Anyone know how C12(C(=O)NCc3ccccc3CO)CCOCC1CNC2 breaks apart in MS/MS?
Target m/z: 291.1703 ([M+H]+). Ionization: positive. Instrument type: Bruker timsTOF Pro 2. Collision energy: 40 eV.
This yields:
strong (>30%): 91.054 [C7H7+] 93.070 [C7H9+] 97.065 [C6H9O+] 105.071 [C8H9+] 121.065 [C8H9O+] 126.092 [C7H12NO+]
medium (5-30%): 77.039 [C6H5+] 79.055 [C6H7+] 82.066 [C5H8N+] 94.066 [C6H8N+] 96.081 [C6H10N+] 106.065 [C7H8N+] 108.081 [C7H10N+] 118.065 [C8H8N+] 120.081 [C8H10N+] 125.061 [C7H9O2+] 132.082 [C9H10N+] 153.103 [C8H13N2O+] 154.087 [C8H12NO2+] 244.134 [C15H18NO2+]
